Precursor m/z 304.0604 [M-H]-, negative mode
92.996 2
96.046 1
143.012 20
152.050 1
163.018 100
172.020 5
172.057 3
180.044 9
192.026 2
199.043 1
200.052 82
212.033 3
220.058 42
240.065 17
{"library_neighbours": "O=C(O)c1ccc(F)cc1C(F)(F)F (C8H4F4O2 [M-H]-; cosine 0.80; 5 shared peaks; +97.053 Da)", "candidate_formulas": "C13H11F4NO3 (+0.6 ppm), C10H12F5NO4 (-3.2 ppm), C9H13FN5O4P (-4.1 ppm), C11H17ClN3O3P (-6.3 ppm), C9H20ClNO6S (-7.6 ppm); 57 CHNOPSFCl formulas within 10 ppm", "formula": "C13H11F4NO3", "fragments": "220.058 C12H8F2NO-; 180.044 C7H6F4N-; 172.057 C11H7FN-; 163.018 C7H3F4-; 143.012 C7H2F3-", "smiles": "c1(C(F)(F)F)cc(F)cc(C(=O)N2CCCC2C(=O)O)c1", "instrument": "Bruker timsTOF Pro 2", "collision_energy": "40 eV", "ccs": "162.7"}
